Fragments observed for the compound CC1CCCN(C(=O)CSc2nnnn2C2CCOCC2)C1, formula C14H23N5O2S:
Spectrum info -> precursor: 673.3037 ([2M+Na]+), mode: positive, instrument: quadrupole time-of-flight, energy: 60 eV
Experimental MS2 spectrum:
+++ (over 30%): 120.0792,162.0895,320.1406,348.1468 | ++ (5 to 30%): 194.0613,272.1194
